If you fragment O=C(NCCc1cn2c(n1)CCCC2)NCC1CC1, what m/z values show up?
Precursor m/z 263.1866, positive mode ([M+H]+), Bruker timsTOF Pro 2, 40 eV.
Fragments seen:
| m/z | rel. int. |
|---|---|
| 107.0607 | 9 |
| 108.0682 | 6 |
| 136.1002 | 16 |
| 137.1072 | 11 |
| 149.1081 | 100 |
| 166.1347 | 9 |
| 192.1139 | 70 |
Ion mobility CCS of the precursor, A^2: 166.3
